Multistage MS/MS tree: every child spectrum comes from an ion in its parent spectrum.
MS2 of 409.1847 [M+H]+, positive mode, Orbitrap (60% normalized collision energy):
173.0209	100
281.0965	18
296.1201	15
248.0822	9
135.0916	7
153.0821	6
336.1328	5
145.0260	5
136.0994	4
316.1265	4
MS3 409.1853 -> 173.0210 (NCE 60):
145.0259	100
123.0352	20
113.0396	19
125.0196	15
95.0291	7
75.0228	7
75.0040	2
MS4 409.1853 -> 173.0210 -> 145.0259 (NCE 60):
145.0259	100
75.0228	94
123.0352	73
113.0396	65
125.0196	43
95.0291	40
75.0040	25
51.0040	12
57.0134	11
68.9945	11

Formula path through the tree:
C20H24F3N4O2+ -(C12H20N4O)-> C8H4F3O+ -(CO)-> C7H4F3+
Q: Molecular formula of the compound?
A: C20H23F3N4O2
Q: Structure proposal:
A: CCC(=O)NCc1nc2c(n1CC)CN(C(=O)c1ccccc1C(F)(F)F)CC2
